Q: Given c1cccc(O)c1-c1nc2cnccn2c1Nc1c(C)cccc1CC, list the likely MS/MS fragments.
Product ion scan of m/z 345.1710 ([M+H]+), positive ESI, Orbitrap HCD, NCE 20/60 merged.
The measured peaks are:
mz,intensity
345.171,100
212.082,13
210.066,3
200.082,7
155.060,2
134.096,3
132.044,2
124.050,3
119.072,3
106.040,5
97.039,6
81.044,9
80.036,3
